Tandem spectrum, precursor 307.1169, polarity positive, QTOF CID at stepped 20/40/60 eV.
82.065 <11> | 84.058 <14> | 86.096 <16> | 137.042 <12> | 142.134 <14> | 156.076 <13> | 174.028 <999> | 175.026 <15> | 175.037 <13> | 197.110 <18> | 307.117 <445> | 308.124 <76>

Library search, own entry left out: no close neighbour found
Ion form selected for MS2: [M+Na]+
Suggest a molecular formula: C15H16N4O2
For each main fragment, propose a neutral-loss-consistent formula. 174.028 C6H5N3NaO2+
Proposed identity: N-(4-methyl-3-oxo-3,4-dihydropyrazin-2-yl)-1,2,3,4-tetrahydroisoquinoline-2-carboxamide
Inferred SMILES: Cn1ccnc(NC(=O)N2CCc3ccccc3C2)c1=O
